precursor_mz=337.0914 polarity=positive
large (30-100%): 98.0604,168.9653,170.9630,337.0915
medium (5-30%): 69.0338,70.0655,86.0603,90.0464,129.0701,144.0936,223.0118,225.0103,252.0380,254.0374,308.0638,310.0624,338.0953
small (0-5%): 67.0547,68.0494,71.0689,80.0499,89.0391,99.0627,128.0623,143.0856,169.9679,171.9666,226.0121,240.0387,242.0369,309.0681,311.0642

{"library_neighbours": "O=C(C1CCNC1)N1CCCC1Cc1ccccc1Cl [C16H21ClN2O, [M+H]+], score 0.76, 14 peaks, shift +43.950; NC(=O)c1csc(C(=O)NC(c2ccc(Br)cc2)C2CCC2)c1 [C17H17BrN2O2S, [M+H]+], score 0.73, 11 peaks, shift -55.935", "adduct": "[M+H]+", "formula": "C16H21BrN2O", "diagnostic_ions": "70.0655 = pyrrolinium (proline/pyrrolidine immonium)", "smiles": "O=C(NCC1(c2cccc(Br)c2)CCC1)C1CCNC1", "instrument": "Bruker timsTOF Pro 2", "collision_energy": "20/40/60 eV combined", "ccs": "171.7"}
